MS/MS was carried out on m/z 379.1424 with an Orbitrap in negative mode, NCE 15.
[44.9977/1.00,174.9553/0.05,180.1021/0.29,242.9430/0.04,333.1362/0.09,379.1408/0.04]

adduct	[M+HCOO]-
formula	C18H23ClN2O2
smiles	Cc1ccc(N2CC(C(=O)NC3CCCCC3)CC2=O)cc1Cl
